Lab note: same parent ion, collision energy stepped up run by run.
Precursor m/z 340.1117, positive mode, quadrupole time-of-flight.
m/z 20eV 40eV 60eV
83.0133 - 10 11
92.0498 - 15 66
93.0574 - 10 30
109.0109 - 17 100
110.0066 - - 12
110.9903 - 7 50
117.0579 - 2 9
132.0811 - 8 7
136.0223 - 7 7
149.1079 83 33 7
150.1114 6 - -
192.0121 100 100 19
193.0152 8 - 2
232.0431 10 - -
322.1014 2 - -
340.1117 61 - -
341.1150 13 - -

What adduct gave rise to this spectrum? [M+H]+. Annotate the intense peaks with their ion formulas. 192.0121 C9H6NO2S+; 149.1079 C9H13N2+; 93.0574 C6H7N+; 92.0498 C6H6N+. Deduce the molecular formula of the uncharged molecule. C18H17N3O2S. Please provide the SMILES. O=C(Cc1coc(-c2cccs2)n1)N(Cc1ccccn1)C1CC1.
